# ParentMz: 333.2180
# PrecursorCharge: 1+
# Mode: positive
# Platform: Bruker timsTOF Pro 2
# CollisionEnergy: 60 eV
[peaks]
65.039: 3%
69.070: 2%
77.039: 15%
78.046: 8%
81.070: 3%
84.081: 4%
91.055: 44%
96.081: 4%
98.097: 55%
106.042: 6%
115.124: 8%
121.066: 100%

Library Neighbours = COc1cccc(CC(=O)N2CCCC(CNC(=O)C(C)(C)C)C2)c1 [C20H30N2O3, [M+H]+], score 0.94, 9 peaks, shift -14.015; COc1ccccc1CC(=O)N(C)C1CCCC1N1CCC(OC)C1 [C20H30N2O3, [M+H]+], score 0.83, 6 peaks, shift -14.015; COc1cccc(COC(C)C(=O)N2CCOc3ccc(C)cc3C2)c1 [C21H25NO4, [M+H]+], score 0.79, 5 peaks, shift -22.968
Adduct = [M+H]+
Formula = C19H28N2O3
Smiles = COc1cccc(CC(=O)N2CCCC(CNC(=O)C(C)C)C2)c1
